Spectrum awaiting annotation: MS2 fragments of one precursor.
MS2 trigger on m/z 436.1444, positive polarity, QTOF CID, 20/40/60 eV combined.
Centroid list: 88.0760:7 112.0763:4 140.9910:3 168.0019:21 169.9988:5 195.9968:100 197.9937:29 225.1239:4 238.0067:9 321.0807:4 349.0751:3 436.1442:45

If [M+H]+ is correct, the neutral compound is 436.1444 - 1.0073 = 435.1371 Da.
Of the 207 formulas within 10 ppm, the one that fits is C21H23ClFN3O4 (+2.3 ppm, RDBE 11).
Given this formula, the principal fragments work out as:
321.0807 C16H15ClFN2O2+, loss of C5H9NO2
238.0067 C11H6ClFNO2+, loss of C10H18N2O2
225.1239 C11H17N2O3+, loss of C10H7ClFNO
195.9968 C9H4ClFNO+, loss of C12H20N2O3
168.0019 C8H4ClFN+, loss of C13H20N2O4
112.0763 C6H10NO+, loss of C15H14ClFN2O3
88.0760 C4H10NO+, loss of C17H14ClFN2O3
Compound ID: 4-{1-[3-(2-chloro-6-fluorophenyl)-5-methyl-1,2-oxazole-4-carbonyl]piperidine-4-carbonyl}morpholine; molecular formula C21H23ClFN3O4; SMILES Cc1onc(-c2c(F)cccc2Cl)c1C(=O)N1CCC(C(=O)N2CCOCC2)CC1
